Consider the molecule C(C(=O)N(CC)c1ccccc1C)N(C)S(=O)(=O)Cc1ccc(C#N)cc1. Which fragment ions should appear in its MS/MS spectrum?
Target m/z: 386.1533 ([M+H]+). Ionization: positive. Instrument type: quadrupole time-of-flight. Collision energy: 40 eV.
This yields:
tall [> 30 %] | 116.0499 159.0923
medium [5–30 %] | 148.1124 205.1339
short [≤ 5 %] | 89.0388 134.0968 136.1126 174.0916
